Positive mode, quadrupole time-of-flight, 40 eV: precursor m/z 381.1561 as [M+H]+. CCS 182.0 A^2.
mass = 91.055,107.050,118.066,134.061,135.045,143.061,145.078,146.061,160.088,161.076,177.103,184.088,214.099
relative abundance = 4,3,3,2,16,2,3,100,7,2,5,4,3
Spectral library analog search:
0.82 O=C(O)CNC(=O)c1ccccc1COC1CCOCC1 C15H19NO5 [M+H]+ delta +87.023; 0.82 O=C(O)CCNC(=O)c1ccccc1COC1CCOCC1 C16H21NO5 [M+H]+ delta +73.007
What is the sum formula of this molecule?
C20H20N4O4
Structural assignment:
CNC(=O)c1cc(C)ccc1NCc1noc(C2COc3ccccc3O2)n1
